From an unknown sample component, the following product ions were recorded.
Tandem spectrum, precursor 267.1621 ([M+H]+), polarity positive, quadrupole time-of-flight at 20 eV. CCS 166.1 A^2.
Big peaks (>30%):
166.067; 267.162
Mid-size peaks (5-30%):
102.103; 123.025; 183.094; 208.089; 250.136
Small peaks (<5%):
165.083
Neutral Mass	266.1543
Fragments	250.136 C13H17FN3O+; 166.067 C9H9FNO+; 102.103 C4H12N3+
Neutral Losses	H3N (ammonia) to 250.136
Formula	C13H19FN4O
Smiles	CC(C)NC(N)=NCCNC(=O)c1ccc(F)cc1
Name	N-[2-({amino[(propan-2-yl)amino]methylidene}amino)ethyl]-4-fluorobenzamide
